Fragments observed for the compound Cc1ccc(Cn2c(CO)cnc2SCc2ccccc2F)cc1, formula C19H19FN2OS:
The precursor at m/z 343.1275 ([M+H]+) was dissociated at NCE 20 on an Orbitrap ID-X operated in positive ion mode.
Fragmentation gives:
BIG PEAKS (>30%): 221.056 [C11H10FN2S+],105.070 [C8H9+],343.129 [C19H20FN2OS+],98.060. MID-SIZE PEAKS (5-30%): 239.066 [C11H12FN2OS+],109.045 [C7H6F+],313.119 [C18H18FN2S+]. SMALL PEAKS (<5%): 119.050.
